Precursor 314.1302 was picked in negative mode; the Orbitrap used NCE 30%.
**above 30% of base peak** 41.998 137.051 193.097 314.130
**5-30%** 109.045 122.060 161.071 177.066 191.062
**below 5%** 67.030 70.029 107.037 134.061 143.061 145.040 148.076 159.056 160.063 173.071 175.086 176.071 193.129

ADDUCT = [M-H]-
FORMULA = C17H18FN3O2
SMILES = COc1ccccc1NC(C)C(=O)NN=Cc1ccc(F)cc1
